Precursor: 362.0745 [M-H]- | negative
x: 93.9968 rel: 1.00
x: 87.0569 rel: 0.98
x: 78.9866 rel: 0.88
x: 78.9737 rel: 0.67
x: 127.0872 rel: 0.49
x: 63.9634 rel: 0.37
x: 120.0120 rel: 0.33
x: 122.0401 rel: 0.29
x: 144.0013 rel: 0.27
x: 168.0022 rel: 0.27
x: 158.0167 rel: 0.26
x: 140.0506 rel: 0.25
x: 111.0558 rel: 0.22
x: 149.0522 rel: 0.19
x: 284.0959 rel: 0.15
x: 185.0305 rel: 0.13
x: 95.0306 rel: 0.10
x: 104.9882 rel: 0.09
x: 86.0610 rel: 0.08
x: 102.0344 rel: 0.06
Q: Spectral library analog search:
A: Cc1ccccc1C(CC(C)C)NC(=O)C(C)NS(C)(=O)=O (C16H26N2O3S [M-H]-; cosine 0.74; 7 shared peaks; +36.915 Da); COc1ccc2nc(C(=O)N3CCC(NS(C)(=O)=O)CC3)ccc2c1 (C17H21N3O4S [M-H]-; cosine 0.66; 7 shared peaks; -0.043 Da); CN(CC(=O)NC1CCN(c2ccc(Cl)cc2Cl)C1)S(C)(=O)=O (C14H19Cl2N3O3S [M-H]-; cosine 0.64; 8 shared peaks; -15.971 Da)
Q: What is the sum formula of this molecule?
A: C14H19ClFN3O3S
Q: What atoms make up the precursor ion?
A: C14H18ClFN3O3S-
Q: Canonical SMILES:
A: CC(NS(C)(=O)=O)C(=O)NC1CCN(c2ccc(F)c(Cl)c2)C1
Q: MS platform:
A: Bruker timsTOF Pro 2
Q: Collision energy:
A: 60 eV
Q: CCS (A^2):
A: 186.1
